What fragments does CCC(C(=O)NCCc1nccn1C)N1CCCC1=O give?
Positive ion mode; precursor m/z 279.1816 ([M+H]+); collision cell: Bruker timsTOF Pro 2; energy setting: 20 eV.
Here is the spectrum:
279.182 999
126.092 614
154.087 209
109.076 170
126.104 93
153.103 87
261.171 52
CCS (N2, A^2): 162.1
